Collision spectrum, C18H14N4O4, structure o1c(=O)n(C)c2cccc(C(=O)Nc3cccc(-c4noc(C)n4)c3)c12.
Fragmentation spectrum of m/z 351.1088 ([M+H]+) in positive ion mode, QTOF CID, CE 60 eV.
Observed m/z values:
120.0448 100
176.0348 51
148.0398 18
92.0497 13
65.0389 10
93.0335 8
90.0336 5
Collision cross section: 184.9
